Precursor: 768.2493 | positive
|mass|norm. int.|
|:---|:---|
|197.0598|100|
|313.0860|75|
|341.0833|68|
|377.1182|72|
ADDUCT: [M+NH4]+
FORMULA: C38H38O16
FRAGMENTS: 197.0598 C13H9O2+
CLASS: Lignans, neolignans and related compounds
SMILES: CC(=O)OC(C)C1C(C)(O)CC(=O)C23OC12C(=O)c1ccc(-c2ccc4c(c2O)C(O)C25OC2(C4=O)C(C(C)OC(C)=O)C(C)(O)CC5=O)c(O)c1C3O
NAME: Julichrome Q3-3
REPORTED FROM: Streptomyces afghaniensis
INSTRUMENT: Orbitrap ID-X
COLLISION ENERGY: NCE 60
